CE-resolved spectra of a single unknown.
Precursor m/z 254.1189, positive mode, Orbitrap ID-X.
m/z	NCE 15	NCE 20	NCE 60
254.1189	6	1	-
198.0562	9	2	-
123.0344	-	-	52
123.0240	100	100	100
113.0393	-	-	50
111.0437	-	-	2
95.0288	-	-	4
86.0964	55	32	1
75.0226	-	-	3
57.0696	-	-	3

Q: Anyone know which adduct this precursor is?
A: [M+H]+
Q: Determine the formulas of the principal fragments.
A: 123.0240 C7H4FO+, 86.0964 C5H12N+
Q: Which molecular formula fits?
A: C13H16FNO3
Q: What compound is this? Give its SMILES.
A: CCC(C)N(CC(=O)O)C(=O)c1ccc(F)cc1
